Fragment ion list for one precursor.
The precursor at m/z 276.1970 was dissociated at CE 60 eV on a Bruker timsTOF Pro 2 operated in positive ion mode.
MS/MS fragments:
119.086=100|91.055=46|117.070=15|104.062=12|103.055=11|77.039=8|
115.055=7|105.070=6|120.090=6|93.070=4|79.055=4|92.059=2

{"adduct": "[M+H]+", "formula": "C17H25NO2", "smiles": "OC1(C(=O)NC(C)Cc2cc(C)cc(C)c2)CCCC1", "name": "N-[1-(3,5-dimethylphenyl)propan-2-yl]-1-hydroxycyclopentane-1-carboxamide"}
